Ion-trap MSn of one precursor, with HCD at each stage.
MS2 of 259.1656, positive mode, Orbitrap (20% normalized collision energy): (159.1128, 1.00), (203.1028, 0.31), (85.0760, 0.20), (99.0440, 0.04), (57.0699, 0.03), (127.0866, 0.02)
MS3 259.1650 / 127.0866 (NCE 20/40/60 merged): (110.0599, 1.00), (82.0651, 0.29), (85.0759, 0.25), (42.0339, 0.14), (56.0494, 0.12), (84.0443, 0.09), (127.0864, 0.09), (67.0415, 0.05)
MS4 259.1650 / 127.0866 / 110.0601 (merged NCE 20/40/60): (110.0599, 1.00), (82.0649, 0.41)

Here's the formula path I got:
C12H23N2O4+, minus C6H12O3 gives C6H11N2O+, minus H3N gives C6H8NO+
State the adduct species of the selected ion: [M+H]+. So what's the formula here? C12H22N2O4. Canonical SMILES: COC(=O)CC1CNCCN1C(=O)OC(C)(C)C.
